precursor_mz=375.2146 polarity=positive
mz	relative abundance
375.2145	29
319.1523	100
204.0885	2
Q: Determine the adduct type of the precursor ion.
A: [M+H]+
Q: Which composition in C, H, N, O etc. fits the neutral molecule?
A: C18H26N6O3
Q: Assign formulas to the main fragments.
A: 319.1523 C14H19N6O3+
Q: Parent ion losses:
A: C4H8 (butene) to 319.1523
Q: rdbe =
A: 9
Q: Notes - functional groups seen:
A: amide, morpholine, pyrazole
Q: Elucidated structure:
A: Cc1nn(C(C)(C)C)cc1C(=O)Nc1cnn(CC(=O)N2CCOCC2)c1
Q: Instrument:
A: Bruker timsTOF Pro 2
Q: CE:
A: 20 eV
Q: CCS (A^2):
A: 207.5
